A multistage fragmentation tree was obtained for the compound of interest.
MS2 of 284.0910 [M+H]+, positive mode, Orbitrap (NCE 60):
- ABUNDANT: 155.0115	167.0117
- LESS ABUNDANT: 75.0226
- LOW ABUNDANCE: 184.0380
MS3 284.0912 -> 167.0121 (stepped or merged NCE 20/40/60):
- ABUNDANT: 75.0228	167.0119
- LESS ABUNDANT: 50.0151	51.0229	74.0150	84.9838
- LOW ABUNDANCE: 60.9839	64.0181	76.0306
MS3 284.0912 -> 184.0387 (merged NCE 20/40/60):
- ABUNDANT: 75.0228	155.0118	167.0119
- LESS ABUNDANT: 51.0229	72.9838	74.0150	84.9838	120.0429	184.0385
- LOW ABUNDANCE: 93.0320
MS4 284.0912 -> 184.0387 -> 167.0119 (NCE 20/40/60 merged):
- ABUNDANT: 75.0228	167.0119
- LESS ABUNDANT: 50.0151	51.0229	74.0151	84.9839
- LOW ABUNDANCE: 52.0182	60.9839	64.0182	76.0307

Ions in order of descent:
C11H15ClN5O2+ -(C5H11NO2)-> C6H4ClN4+
C11H15ClN5O2+ -(C5H8O2)-> C6H7ClN5+ -(H3N)-> C6H4ClN4+
formula: C11H14ClN5O2
smiles: CC(C)(C)OC(=O)NCc1nnc2ccc(Cl)nn12
